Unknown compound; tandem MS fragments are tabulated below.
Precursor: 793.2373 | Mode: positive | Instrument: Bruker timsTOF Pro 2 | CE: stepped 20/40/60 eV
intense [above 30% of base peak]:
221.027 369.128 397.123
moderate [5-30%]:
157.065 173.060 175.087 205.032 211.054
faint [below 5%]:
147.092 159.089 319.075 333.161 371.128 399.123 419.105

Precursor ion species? [2M+H]+
Which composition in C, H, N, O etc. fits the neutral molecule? C21H20N2O4S
Proposed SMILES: COc1ccc(S(=O)(=O)N2CCNC(=O)C2c2ccccc2)c2ccccc12
